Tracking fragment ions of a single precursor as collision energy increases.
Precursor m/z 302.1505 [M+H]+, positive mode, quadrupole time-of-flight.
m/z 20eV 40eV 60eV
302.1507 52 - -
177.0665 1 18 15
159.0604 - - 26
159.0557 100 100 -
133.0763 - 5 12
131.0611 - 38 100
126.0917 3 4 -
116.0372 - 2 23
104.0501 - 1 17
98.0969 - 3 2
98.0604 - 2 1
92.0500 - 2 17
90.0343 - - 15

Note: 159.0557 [C9H7N2O+] is the top peak at low CE, replaced by 131.0611 [C8H7N2+] once the energy is high.
formula: C16H19N3O3
name: (1-ethyl-5-oxopyrrolidin-3-yl)methyl 1-methyl-1H-1,3-benzodiazole-5-carboxylate
smiles: CCN1CC(COC(=O)c2ccc3c(c2)ncn3C)CC1=O
